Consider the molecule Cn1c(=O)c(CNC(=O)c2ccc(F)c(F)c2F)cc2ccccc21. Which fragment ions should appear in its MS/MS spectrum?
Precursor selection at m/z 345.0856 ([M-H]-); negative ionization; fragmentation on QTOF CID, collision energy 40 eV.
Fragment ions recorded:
111.0054:55 [C6HF2-]
130.0664:3 [C9H8N-]
131.0109:100 [C6H2F3-]
158.0605:5 [C10H8NO-]
213.0677:3 [C12H9N2O2-]
261.0461:7
290.0495:5 [C17H7FN2O2-]
Collision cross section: 180.6
